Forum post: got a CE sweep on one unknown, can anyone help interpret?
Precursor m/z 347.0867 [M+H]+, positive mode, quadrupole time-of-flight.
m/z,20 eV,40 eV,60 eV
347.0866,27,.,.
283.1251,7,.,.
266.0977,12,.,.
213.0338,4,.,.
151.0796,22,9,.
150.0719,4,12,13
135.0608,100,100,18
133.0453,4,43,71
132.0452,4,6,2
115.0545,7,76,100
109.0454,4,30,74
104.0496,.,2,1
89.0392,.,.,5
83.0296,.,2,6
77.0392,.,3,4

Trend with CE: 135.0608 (C9H8F+) dominant early, 115.0545 (C9H7+) dominant late.
MolecularFormula: C17H15FN2O3S
Output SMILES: c1(CS(=O)(=O)NC2(c3ccccc3F)CC2)noc2ccccc12
